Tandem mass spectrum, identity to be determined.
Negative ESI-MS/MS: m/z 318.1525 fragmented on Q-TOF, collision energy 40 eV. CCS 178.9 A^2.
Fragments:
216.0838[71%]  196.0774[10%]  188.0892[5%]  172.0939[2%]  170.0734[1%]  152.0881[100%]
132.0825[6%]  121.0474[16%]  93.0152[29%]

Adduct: [M-H]-
Formula: C15H23F2NO4
Smiles: COC(=O)C1(NC(=O)C(F)(F)C2(O)CCC2)CCCCCC1
